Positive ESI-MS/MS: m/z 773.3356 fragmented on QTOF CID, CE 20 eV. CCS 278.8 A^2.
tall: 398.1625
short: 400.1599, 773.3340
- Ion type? [2M+Na]+
- Predicted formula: C18H25N5O2S
